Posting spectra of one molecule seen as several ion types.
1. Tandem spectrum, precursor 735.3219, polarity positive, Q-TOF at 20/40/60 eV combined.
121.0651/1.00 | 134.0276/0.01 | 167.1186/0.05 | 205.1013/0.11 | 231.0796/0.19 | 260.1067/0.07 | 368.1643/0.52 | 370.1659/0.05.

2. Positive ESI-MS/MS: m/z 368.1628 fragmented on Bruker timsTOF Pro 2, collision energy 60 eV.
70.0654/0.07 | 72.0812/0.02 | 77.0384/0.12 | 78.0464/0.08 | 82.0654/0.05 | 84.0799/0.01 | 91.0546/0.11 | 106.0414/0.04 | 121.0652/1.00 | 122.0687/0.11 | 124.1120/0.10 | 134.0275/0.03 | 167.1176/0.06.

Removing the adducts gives 367.1573 from 735.3219 as [2M+H]+, 367.1555 from 368.1628 as [M+H]+.
FORMULA	C17H25N3O4S
FRAGMENTS	from the [2M+H]+ precursor, 231.0796 C9H15N2O3S+; 167.1186 C9H15N2O+; 121.0651 C8H9O+
SMILES	COc1ccc(CNC(=O)N2CCC(S(=O)(=O)N3CCCC3)C2)cc1
